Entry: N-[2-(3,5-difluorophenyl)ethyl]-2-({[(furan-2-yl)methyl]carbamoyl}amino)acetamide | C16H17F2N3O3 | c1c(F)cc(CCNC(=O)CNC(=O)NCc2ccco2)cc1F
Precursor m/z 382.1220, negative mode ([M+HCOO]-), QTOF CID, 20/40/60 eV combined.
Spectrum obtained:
intense:
127.0365 [C7H5F2-], 196.0728 [C8H10N3O3-], 213.0846 [C10H11F2N2O-], 336.1159 [C16H16F2N3O3-]
moderate:
73.0409 [C2H5N2O-], 107.0301 [C7H4F-], 239.0637 [C11H9F2N2O2-]
faint:
96.0456 [C5H6NO-], 99.0202 [C3H3N2O2-]
